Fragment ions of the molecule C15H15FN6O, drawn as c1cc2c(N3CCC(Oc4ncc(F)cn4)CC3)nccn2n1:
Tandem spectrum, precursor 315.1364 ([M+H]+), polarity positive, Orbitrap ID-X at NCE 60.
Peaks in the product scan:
55.0542 3
67.0541 3
93.0447 2
115.0302 2
120.0556 7
146.0714 3
147.0665 100
173.0823 10
201.1136 4
